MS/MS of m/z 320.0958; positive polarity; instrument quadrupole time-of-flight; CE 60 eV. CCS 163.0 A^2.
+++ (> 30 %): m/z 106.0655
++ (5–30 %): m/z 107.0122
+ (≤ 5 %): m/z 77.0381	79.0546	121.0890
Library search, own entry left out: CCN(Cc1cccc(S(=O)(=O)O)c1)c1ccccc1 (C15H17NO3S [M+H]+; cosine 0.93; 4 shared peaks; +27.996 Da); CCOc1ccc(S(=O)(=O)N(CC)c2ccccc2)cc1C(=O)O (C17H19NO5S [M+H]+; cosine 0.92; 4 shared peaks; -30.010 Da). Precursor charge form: [M+H]+. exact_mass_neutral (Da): 319.0878. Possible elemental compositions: C16H17NO4S (+2.2 ppm), C8H13F4N5O4 (-5.8 ppm), C20H9N5 (+8.6 ppm), C9H9F4N9 (-10.0 ppm); 59 CHNOPSFCl formulas within 10 ppm. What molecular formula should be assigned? C16H17NO4S. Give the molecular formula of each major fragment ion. 107.0122 C6H3O2+; 106.0655 C7H8N+. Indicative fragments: 77.0381 = phenyl. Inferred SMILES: CCN(c1ccccc1)S(=O)(=O)c1ccc2c(c1)OCCO2. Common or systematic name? N-ethyl-N-phenyl-2,3-dihydro-1,4-benzodioxine-6-sulfonamide.
